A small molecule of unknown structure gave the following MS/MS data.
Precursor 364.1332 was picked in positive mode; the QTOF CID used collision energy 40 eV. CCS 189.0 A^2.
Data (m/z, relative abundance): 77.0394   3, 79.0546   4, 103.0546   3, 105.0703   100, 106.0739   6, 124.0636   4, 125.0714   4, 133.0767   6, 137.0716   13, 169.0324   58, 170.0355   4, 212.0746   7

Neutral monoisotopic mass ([M+H]+): 364.1332 - 1.0073 = 363.1259 Da
Taking C17H21N3O4S from the 93 candidates at 10 ppm (+1.8 ppm error, RDBE 9).
Can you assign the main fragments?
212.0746 C10H14NO2S+, loss of C7H8N2O2
169.0324 C8H9O2S+, loss of C9H13N3O2
137.0716 C7H9N2O+, loss of C10H13NO3S
133.0767 C8H9N2+, loss of C9H13NO4S
125.0714 C6H9N2O+, loss of C11H13NO3S
124.0636 C6H8N2O+, loss of C11H14NO3S
105.0703 C8H9+, loss of C9H13N3O4S
Substructure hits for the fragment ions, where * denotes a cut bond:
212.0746 *CN(C)S(=O)(=O)c1ccc(C)c(C)c1
169.0324 *S(=O)(=O)c1ccc(C)c(C)c1
137.0716 *C(=O)Nc1ccc(C)nc1*
125.0714 *Nc1ccc(C)nc1O
What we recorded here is N-(2-hydroxy-6-methylpyridin-3-yl)-2-(N-methyl-3,4-dimethylbenzenesulfonamido)acetamide, with formula C17H21N3O4S and SMILES Cc1ccc(NC(=O)CN(C)S(=O)(=O)c2ccc(C)c(C)c2)c(O)n1.
Positional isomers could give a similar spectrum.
